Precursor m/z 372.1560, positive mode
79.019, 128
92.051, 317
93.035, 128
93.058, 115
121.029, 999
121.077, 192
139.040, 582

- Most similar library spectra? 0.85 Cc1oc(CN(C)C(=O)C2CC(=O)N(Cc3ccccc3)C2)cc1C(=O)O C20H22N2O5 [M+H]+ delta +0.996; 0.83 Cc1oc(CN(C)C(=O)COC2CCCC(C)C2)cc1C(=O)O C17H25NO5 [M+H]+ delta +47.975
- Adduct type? [M+H]+
- Formula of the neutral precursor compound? C19H21N3O5
- Annotate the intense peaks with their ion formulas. 139.040 C7H7O3+, 121.077 C7H9N2+, 121.029 C7H5O2+, 93.058 C6H7N+, 93.035 C6H5O+, 92.051 C6H6N+, 79.019 C5H3O+
- Neutral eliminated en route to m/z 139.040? C12H15N3O2
- rdbe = 11
- Functional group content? carboxylic acid, amide, lactam, pyridine, furan
- Propose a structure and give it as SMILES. N(C)(Cc1cc(C(=O)O)c(C)o1)C(=O)C1CC(=O)N(Cc2ccccn2)C1
- Which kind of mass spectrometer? Bruker timsTOF Pro 2
- Energy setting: 60 eV
- CCS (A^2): 181.5
